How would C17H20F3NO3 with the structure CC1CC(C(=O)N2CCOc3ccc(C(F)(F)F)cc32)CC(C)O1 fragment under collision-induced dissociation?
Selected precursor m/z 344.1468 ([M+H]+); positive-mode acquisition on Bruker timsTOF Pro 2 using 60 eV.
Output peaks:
+++, 30-100%: 95.0861 [C7H11+],127.0360,133.0268 [C6H4F3+],154.0472,174.0533 [C8H7F3N+],188.0326 [C8H5F3NO+],202.0482 [C9H7F3NO+]. ++, 5-30%: 67.0553 [C5H7+],93.0706,105.0580,133.0529,134.0387,135.0687,161.0217 [C7H4F3O+],175.0376 [C8H6F3O+],240.0637 [C12H9F3NO+].
CCS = 175.2
